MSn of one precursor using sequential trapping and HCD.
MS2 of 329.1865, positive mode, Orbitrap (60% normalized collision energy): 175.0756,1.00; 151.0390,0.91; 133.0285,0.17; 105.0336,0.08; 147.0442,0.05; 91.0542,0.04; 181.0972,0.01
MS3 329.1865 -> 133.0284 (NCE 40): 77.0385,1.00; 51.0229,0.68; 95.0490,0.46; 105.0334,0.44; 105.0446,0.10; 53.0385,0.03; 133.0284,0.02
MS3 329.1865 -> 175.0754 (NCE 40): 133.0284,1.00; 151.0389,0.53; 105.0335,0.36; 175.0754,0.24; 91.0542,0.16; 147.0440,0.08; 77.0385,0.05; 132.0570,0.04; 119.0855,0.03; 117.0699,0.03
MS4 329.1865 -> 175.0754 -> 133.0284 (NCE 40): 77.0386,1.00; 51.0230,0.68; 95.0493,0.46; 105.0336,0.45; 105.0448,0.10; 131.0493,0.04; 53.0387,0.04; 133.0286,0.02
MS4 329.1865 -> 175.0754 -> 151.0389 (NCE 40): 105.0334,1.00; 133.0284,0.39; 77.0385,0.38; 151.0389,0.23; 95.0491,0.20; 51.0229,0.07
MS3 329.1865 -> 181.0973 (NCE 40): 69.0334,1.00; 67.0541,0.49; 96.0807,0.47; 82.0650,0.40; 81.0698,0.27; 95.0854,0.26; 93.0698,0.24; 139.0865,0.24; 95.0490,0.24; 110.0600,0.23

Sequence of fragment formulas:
C19H25N2O3+ -(C11H20N2O)-> C8H5O2+
C19H25N2O3+ -(C8H14N2O)-> C11H11O2+ -(C3H6)-> C8H5O2+
C19H25N2O3+ -(C10H12O)-> C9H13N2O2+
Adduct	[M+H]+
Formula	C19H24N2O3
Smiles	CC1(C)COc2c(C(=O)N3CCC4(CC3)CNC(=O)C4)cccc21
